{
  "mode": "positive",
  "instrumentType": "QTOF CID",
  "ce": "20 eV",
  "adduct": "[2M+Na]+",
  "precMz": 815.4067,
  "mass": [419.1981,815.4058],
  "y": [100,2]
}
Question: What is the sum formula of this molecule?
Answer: C20H32N2O4S
Question: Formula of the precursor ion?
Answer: C40H64N4NaO8S2+
